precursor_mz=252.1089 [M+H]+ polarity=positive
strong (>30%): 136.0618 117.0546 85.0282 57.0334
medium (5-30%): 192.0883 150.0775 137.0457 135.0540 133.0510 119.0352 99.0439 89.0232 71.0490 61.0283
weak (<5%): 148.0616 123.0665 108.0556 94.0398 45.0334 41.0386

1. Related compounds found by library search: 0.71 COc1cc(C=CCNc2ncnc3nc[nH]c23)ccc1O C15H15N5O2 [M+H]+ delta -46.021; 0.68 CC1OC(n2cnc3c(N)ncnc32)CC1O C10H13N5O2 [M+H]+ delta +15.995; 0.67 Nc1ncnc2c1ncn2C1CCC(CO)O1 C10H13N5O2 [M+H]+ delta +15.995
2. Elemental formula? C10H13N5O3
3. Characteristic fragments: 136.0618 = protonated adenine
4. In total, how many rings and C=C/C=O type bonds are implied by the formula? 7
5. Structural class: Imidazopyrimidines / Purines and purine derivatives
6. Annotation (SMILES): O=C(OC)C(O)CCn1cnc2c(N)ncnc21
7. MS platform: Orbitrap ID-X
8. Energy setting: NCE 60%
